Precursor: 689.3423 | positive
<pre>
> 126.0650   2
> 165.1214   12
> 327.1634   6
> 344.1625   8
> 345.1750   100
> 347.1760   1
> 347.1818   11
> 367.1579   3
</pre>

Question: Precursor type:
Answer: [2M+H]+
Question: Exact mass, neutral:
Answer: 344.1671
Question: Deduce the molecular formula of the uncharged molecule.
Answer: C18H24N4OS
Question: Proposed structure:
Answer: O=C(NCCc1nnc2n1CCCCC2)c1csc2c1CCCC2
Question: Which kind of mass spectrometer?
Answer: Bruker timsTOF Pro 2
Question: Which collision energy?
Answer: stepped 20/40/60 eV
Question: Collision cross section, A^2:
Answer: 242.8
